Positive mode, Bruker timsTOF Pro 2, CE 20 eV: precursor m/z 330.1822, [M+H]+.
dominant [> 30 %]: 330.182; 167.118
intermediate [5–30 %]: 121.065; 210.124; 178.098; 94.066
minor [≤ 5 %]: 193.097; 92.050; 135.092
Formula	C18H23N3O3
Name	1-(2-methoxyethyl)-1-[(pyridin-3-yl)methyl]-3-(4,5,6,7-tetrahydro-1-benzofuran-4-yl)urea
Smiles	c1(CN(CCOC)C(=O)NC2CCCc3occc32)cccnc1
